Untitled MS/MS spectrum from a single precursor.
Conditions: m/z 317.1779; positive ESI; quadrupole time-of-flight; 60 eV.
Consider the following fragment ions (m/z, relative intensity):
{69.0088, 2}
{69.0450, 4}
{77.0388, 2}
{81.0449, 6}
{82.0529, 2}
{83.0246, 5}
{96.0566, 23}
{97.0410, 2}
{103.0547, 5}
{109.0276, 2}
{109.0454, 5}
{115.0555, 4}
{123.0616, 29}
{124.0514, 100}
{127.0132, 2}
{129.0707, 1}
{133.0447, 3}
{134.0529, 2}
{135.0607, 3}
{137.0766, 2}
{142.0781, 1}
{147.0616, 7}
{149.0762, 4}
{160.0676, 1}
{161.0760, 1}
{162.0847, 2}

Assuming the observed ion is [M+H]+, M is 317.1779 - 1.0073 = 316.1706 Da.
24 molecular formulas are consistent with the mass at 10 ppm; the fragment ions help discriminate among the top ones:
C14H22F2N4O2 -1.5 ppm, 94%
C17H21FN4O +2.2 ppm, 99%
C15H26FN2O2P -3.1 ppm, 94%
The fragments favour C17H21FN4O (+2.2 ppm; RDBE 9).
Top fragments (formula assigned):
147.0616 C10H8F+, loss of C7H14N4O
124.0514 C5H6N3O+, loss of C12H16FN
123.0616 C8H8F+, loss of C9H14N4O
83.0246 C3H3N2O+, loss of C14H19FN2
81.0449 C4H5N2+, loss of C13H17FN2O
Identified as Cc1cc(F)ccc1C1CCN(C(=O)Nc2ccnn2C)CC1 (molecular formula C17H21FN4O).
